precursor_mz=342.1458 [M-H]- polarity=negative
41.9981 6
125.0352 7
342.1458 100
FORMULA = C18H21N3O4
FRAGMENTS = 125.0352 C5H5N2O2-, 41.9981 CNO-
RDBE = 10
SMILES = Cc1[nH]c(=O)[nH]c(=O)c1CCC(=O)N1CCOCC1c1ccccc1
INSTRUMENT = Orbitrap ID-X
COLLISION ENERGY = NCE 20
